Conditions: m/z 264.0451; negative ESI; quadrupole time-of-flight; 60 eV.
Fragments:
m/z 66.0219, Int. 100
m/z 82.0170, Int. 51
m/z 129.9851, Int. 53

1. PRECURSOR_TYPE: [M-H]-
2. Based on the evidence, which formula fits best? C11H11N3O3S
3. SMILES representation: O=S(=O)(c1cn[nH]c1)N1CCOc2ccccc21
